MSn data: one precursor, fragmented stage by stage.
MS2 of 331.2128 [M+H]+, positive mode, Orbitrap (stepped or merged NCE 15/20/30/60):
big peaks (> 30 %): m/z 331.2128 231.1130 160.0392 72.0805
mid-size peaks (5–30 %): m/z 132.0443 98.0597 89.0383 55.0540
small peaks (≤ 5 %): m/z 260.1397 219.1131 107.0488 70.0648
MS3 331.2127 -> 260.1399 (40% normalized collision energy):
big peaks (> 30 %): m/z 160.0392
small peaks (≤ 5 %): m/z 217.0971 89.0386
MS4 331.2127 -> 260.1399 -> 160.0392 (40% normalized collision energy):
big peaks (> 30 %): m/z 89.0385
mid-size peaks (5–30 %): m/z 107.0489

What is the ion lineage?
C18H27N4O2+ -(C4H9N)-> C14H18N3O2+ -(C5H12N2)-> C9H6NO2+
formula	C18H26N4O2
smiles	CN1CCN(C(=O)c2ccc(CNC(=O)N3CCCC3)cc2)CC1
